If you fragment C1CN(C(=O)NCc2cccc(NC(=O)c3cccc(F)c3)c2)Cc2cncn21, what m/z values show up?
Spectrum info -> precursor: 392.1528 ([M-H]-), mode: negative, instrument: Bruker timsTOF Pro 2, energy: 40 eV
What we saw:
95.0308 (0.04); 145.0395 (0.05); 147.0551 (0.02); 173.0354 (0.17); 214.0672 (0.04)
216.0779 (0.03); 241.0782 (0.02); 243.0960 (0.06); 269.0743 (1.00)
Ion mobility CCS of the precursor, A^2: 195.1
